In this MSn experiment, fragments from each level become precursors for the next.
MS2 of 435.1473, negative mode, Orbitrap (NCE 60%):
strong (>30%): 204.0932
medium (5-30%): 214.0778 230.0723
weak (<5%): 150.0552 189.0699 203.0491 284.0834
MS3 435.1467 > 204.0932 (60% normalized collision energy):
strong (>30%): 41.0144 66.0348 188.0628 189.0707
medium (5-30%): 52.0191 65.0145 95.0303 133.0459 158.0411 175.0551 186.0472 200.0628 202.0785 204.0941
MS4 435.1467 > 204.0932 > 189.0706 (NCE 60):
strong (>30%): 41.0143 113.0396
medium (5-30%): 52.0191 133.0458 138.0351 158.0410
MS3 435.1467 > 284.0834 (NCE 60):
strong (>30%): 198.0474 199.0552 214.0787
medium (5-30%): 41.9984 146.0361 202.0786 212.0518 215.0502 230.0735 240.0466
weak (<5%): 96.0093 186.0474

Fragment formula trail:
C23H20FN4O4- -(C12H9NO4)-> C11H11FN3- -(CH3)-> C10H8FN3-
Adduct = [M-H]-
Formula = C23H21FN4O4
Smiles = CCc1c(-c2ccc(F)cc2)nn2c1NC(=O)C2CC(=O)Nc1ccccc1C(=O)OC
